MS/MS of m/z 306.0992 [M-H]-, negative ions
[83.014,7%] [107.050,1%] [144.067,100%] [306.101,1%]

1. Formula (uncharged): C15H17NO6
2. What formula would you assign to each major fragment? 144.067 C6H10NO3-; 83.014 C4H3O2-
3. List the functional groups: carboxylic acid; amide; benzene ring; morpholine
4. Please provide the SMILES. O=C(O)CC1COCCN1C(=O)Cc1ccc2c(c1)OCO2
5. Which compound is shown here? 2-{4-[2-(1,3-dioxaindan-5-yl)acetyl]morpholin-3-yl}acetic acid
6. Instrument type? Bruker timsTOF Pro 2
7. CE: 20/40/60 eV combined
8. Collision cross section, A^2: 173.3
